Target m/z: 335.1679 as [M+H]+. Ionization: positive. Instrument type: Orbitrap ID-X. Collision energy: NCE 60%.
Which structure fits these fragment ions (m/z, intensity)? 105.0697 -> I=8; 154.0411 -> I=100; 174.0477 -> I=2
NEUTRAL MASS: 334.1605
FORMULA: C17H20F2N4O
GROUPS: urea; benzene ring; pyrazole
SMILES: c1cccc(C2N(C(=O)Nc3cnn(C)c3C(F)F)CC2(C)C)c1
